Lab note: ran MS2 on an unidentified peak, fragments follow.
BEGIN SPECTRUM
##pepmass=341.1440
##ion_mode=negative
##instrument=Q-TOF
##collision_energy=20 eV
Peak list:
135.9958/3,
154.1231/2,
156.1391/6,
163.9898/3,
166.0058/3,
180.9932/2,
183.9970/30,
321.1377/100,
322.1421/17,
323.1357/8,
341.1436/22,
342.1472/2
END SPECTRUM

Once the [M-H]- adduct is accounted for, M = 341.1440 + 1.0073 = 342.1513 Da.
Elemental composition C17H24ClFN2O2 (+0.7 ppm, RDBE 6), picked from 52 formulas within 10 ppm.
How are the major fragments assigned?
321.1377 C17H22ClN2O2-, loss of hydrogen fluoride (FH)
183.9970 C8H4ClFNO-, loss of C9H19NO
163.9898 C8H3ClNO-, loss of C9H20FNO
156.1391 C9H18NO-, loss of C8H5ClFNO
Suggested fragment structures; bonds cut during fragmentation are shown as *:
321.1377 *c1cc(Cl)ccc1CNC(=O)N1CCCC(CO)(C(C)C)C1
183.9970 *C(=O)NCc1ccc(Cl)cc1F
163.9898 *C(=O)NCc1ccc(Cl)cc1*
156.1391 *N1CCCC(CO)(C(C)C)C1
Output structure CC(C)C1(CO)CCCN(C(=O)NCc2ccc(Cl)cc2F)C1, formula C17H24ClFN2O2.
